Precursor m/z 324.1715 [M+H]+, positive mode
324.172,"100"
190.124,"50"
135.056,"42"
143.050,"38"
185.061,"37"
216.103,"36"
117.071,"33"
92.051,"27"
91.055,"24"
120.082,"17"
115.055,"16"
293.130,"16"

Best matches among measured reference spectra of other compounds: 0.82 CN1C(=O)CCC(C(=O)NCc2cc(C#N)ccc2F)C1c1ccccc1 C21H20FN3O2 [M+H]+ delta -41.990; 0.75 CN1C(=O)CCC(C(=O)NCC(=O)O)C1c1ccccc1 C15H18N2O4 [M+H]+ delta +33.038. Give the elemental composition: C19H21N3O2. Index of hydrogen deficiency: 11. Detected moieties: amide; lactam; benzene ring; pyridine. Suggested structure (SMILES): CN1C(=O)CCC(C(=O)NCc2cccnc2)C1c1ccccc1. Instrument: Bruker timsTOF Pro 2. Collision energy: 20/40/60 eV combined. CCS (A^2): 173.3.
